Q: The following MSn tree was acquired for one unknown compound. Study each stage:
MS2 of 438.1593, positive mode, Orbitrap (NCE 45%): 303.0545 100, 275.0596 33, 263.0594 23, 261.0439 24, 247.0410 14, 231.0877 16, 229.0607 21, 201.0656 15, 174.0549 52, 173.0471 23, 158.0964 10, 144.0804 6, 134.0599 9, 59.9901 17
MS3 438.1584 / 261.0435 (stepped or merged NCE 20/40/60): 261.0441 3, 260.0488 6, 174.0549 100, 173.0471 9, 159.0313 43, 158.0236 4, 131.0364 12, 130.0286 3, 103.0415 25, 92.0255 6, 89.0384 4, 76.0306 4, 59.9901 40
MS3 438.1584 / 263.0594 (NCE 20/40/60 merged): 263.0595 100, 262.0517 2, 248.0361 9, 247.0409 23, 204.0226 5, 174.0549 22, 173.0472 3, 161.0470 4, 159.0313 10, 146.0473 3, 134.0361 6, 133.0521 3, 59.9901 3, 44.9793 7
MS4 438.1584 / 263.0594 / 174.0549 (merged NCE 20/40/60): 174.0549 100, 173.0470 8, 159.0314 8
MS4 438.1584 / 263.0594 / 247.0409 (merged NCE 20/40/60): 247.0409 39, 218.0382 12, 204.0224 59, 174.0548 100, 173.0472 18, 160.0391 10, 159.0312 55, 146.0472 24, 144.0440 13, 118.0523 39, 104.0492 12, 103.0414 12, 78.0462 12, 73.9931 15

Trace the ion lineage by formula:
C22H24N5O3S+, minus C11H15NO gives C11H9N4O2S+
C22H24N5O3S+, minus C11H13NO gives C11H11N4O2S+, minus H2N gives C11H9N3O2S+
- Note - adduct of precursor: [M+H]+
- Proposed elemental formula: C22H23N5O3S
- SMILES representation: c12oc(-c3nnc(SCC(=O)Nc4ccccc4C(C)C)n3N)cc1cccc2OC
- Known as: 2-{[4-amino-5-(7-methoxy-1-benzofuran-2-yl)-4H-1,2,4-triazol-3-yl]sulfanyl}-N-[2-(propan-2-yl)phenyl]acetamide
